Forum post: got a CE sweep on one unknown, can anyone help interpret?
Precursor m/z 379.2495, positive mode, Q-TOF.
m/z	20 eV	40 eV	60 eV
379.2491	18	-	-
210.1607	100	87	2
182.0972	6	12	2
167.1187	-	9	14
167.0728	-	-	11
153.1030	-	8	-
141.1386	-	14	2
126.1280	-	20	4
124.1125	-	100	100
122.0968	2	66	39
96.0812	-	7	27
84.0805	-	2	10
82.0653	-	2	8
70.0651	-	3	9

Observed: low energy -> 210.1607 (C11H20N3O+) base peak; high energy -> 124.1125 (C8H14N+) base peak.
adduct: [M+H]+
formula: C23H30N4O
smiles: O=C(CN1CC=C(c2c[nH]c3ccccc23)CC1)NC1CCN(C2CC2)CC1
name: N-(1-cyclopropylpiperidin-4-yl)-2-[4-(1H-indol-3-yl)-1,2,3,6-tetrahydropyridin-1-yl]acetamide
